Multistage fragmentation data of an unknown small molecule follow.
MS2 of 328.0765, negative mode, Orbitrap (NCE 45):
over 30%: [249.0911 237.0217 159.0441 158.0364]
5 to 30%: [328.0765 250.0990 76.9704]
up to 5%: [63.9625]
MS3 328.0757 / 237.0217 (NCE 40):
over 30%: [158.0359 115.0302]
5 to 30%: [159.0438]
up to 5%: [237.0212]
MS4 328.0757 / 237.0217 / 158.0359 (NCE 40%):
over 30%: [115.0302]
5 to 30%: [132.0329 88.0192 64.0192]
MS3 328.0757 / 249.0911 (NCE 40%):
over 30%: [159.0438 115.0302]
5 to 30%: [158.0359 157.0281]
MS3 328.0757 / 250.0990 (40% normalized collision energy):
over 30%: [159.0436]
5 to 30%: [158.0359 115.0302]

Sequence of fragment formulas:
C16H14N3O3S-, minus C7H7 gives C9H7N3O3S-, minus CH3O2S gives C8H4N3O-
C16H14N3O3S-, minus CH3O2S gives C15H11N3O-
C16H14N3O3S-, minus CH2O2S gives C15H12N3O-
Adduct: [M-H]-
Formula: C16H15N3O3S
Smiles: CS(=O)(=O)Nc1ccc2ncn(Cc3ccccc3)c(=O)c2c1
Name: N-(3-benzyl-4-oxo-3,4-dihydroquinazolin-6-yl)methanesulfonamide
